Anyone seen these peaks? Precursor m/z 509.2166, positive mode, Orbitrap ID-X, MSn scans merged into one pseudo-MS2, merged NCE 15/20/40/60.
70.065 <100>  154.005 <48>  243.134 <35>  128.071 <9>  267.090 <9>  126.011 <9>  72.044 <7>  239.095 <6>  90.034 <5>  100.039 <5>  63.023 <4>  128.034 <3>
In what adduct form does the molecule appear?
[M+H]+
Which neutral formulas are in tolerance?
C24H33ClN4O6 (+0.9 ppm), C14H30F6N6O7 (+2.6 ppm), C22H29F5N4O4 (-3.1 ppm); 171 CHNOPSFCl formulas within 5 ppm
Which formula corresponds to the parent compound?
C24H33ClN4O6
Exercise: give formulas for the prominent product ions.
267.090 C13H16ClN2O2+; 243.134 C11H19N2O4+; 239.095 C12H16ClN2O+; 154.005 C7H5ClNO+; 128.071 C6H10NO2+; 126.011 C6H5ClN+; 72.044 C3H6NO+; 70.065 C4H8N+
Assigned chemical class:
Amino acids, peptides, and analogues
Groups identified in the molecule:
lactone; amide; aniline nitrogen; benzene ring; pyrrolidine; aryl chloride
Putative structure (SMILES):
CCOC1OC(=O)CC1NC(=O)C1CCCN1C(=O)C(NC(=O)c1ccc(N)c(Cl)c1)C(C)(C)C
Putative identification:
Belnacasan
